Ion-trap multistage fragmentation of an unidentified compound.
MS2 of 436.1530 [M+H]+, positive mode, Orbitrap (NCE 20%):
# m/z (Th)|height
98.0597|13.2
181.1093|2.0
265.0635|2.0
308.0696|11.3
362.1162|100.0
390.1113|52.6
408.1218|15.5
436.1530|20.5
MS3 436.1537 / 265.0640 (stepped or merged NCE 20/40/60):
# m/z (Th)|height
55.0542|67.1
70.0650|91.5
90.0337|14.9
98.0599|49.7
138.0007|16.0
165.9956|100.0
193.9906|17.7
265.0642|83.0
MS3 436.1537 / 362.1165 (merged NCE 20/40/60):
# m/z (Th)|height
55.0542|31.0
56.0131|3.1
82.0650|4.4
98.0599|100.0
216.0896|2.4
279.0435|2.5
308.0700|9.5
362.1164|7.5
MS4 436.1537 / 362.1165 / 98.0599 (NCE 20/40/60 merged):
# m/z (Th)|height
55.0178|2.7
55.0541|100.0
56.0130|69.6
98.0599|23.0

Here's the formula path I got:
C20H26N3O6S+, minus C8H13NO3 gives C12H13N2O3S+
C20H26N3O6S+, minus C3H6O2 gives C17H20N3O4S+, minus C12H12N2O3S gives C5H8NO+
Which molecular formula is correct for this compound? C20H25N3O6S. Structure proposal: CCOC(=O)C1CCN(S(=O)(=O)c2ccc3onc(C(=O)N4CCCC4)c3c2)CC1. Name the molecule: ETHYL 1-{[3-(PYRROLIDINE-1-CARBONYL)-1,2-BENZOXAZOL-5-YL]SULFONYL}PIPERIDINE-4-CARBOXYLATE.
